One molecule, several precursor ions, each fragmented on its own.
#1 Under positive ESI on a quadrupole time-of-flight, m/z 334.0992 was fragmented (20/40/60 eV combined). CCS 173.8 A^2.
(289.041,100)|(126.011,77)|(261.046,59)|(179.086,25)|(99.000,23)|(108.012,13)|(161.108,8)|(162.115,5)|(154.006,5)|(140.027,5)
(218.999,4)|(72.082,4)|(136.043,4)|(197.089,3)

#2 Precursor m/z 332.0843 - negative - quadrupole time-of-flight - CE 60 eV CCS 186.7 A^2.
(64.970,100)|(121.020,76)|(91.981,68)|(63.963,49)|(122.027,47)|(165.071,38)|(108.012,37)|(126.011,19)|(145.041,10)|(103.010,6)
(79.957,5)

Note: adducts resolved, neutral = 333.0919 from 334.0992 as [M+H]+; 333.0916 from 332.0843 as [M-H]-.
FORMULA	C13H20ClN3O3S
FRAGMENTS	from the [M+H]+ precursor, 289.041 C11H14ClN2O3S+; 261.046 C10H14ClN2O2S+; 179.086 C6H15N2O2S+; 126.011 C6H5ClN+; 108.012 C2H6NO2S+
SMILES	CCCN(CC(=O)Nc1ccc(Cl)cc1)S(=O)(=O)N(C)C
